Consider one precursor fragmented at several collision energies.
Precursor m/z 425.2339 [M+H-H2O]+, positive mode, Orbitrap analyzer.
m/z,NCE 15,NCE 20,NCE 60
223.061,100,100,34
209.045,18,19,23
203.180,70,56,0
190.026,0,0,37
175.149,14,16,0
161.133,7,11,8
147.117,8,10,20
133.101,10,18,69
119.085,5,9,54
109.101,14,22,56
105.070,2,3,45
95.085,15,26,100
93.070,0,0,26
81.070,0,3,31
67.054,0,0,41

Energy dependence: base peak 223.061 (C11H11O5+) at low CE -> 95.085 (C7H11+) at high CE.
1. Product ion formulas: 223.061 C11H11O5+; 209.045 C10H9O5+; 203.180 C15H23+; 190.026 C10H6O4+; 175.149 C13H19+; 161.133 C12H17+; 147.117 C11H15+; 133.101 C10H13+
2. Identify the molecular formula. C26H34O6
3. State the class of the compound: Coumarins and derivatives
4. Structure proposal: COc1cc2ccc(=O)oc2c(OC)c1OCC1C(C)=CCC2C(C)(C)C(O)CCC12C
5. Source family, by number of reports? Asteraceae
